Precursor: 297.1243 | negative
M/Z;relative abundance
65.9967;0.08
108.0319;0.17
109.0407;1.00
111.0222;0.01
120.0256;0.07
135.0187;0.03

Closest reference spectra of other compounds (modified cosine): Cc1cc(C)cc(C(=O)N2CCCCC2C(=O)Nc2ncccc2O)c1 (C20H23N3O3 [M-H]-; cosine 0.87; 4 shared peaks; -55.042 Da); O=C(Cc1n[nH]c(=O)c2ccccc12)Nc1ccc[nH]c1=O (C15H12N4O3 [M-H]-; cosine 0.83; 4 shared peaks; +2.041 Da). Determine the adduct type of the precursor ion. [M-H]-. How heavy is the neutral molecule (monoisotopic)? 298.1317. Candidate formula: C17H18N2O3. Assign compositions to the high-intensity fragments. 135.0187 C6H3N2O2-; 109.0407 C5H5N2O-; 108.0319 C5H4N2O-. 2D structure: O=C(Nc1ncccc1O)C1CCCOC1c1ccccc1. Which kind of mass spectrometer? Bruker timsTOF Pro 2. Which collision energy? 60 eV. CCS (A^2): 181.8.
